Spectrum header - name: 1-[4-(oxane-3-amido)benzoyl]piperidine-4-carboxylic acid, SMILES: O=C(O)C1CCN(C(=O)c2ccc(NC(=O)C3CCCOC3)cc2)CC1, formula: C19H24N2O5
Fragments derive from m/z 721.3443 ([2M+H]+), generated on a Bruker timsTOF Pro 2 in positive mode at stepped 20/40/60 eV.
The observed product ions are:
strong (>30%): 232.097 361.176
weak (<5%): 120.045 249.124
CCS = 261.0
